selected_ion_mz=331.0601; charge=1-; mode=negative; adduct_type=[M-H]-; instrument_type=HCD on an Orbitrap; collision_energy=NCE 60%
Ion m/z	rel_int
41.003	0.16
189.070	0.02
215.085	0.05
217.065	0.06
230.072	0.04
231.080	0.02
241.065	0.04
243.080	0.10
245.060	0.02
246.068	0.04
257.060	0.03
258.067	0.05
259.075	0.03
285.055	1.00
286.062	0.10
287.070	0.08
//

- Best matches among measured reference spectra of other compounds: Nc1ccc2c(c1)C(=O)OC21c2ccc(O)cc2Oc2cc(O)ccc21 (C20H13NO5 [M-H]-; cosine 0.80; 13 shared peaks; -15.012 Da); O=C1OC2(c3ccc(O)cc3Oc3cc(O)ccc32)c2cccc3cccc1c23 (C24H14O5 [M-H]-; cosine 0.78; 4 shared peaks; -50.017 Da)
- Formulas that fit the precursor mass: C10H10F2N6O5 (-2.1 ppm), C20H12O5 (-3.3 ppm), C9H13F4N4O3P (+3.7 ppm), C9H17FN2O8S (-4.8 ppm); 49 CHNOPSFCl formulas within 5 ppm
- What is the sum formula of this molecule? C20H12O5
- Which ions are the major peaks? 287.070 C19H11O3-; 286.062 C19H10O3-; 285.055 C19H9O3-; 259.075 C18H11O2-; 258.067 C18H10O2-; 243.080 C18H11O-; 241.065 C18H9O-; 41.003 C2HO-
- State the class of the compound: Organoheterocyclic compounds > Benzopyrans > 1-benzopyrans
- Please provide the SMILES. O=C1OC2(c3ccc(O)cc3Oc3cc(O)ccc32)c2ccccc21
- Name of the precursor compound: fluorescein
